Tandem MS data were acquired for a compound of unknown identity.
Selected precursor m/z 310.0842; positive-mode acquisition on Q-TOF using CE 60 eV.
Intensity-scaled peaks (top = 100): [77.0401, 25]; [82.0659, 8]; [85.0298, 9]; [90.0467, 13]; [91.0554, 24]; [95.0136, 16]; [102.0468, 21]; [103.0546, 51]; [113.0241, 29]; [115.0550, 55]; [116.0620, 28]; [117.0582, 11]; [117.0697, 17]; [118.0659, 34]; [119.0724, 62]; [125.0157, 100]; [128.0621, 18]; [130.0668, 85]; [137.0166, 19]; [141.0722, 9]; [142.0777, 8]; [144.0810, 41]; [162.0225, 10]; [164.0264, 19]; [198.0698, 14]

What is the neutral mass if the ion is [M+H]+? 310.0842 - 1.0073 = 309.0769 Da.
Accurate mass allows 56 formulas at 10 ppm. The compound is C15H16ClNO4 (+0.4 ppm, 8 rings plus double bonds).
Proposed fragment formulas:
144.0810 C10H10N+, loss of C5H7ClO4
130.0668 C9H8N+, loss of C6H9ClO4
125.0157 C7H6Cl+, loss of C8H11NO4; chlorobenzyl
118.0659 C8H8N+, loss of C7H9ClO4
115.0550 C9H7+, loss of C6H10ClNO4
113.0241 C5H5O3+, loss of C10H12ClNO
103.0546 C8H7+, loss of C7H10ClNO4
Substructure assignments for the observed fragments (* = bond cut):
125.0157 *C(*)c1ccccc1Cl
113.0241 *C(=O)C1CC1C(=O)O
The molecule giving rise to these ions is O=C(O)C1CC1C(=O)N1CCOC(c2ccccc2Cl)C1 (C15H16ClNO4).
